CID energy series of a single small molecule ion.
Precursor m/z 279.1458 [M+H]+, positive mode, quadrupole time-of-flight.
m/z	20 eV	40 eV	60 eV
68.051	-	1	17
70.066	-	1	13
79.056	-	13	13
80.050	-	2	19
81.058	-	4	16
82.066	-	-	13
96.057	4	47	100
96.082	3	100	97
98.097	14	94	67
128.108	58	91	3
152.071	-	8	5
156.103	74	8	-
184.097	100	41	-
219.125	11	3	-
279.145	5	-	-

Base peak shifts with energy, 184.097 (C9H14NO3+) first, then 96.057 (C4H6N3+) at the top of the ramp.
{"fragments": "219.125 C11H15N4O+; 184.097 C9H14NO3+; 156.103 C8H14NO2+; 128.108 C7H14NO+; 98.097 C6H12N+; 96.082 C6H10N+; 96.057 C4H6N3+; 82.066 C5H8N+", "formula": "C13H18N4O3", "smiles": "COC1CCCCN(CC(=O)Nc2cncnc2)C1=O"}
